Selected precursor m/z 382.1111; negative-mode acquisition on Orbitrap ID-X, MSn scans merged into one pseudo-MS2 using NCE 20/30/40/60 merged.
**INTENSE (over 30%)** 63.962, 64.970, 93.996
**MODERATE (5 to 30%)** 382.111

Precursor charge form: [M-H]-
What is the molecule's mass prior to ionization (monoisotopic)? 383.1183
Write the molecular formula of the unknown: C16H22ClN5O2S
What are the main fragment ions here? 93.996 CH4NO2S-, 64.970 HO2S-, 63.962 O2S-
Resolved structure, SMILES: N1(Cc2nnc(-c3ccc(Cl)cc3)n2C)CCC(S(=O)(=O)NC)CC1
